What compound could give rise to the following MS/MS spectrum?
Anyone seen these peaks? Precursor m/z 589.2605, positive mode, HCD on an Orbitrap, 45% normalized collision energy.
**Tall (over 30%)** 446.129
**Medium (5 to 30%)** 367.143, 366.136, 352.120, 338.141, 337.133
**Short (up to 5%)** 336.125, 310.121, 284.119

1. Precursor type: [M+H]+
2. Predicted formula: C28H37FN6O5S
3. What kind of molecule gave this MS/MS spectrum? Organoheterocyclic compounds > Diazines > Pyrimidines and pyrimidine derivatives
4. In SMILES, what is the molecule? COc1ncc(-c2nc(N3CCOCC3)nc3c(CN4CCC(C(C)(C)O)CC4)cc(F)cc23)cc1NS(C)(=O)=O
5. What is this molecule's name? linperlisib
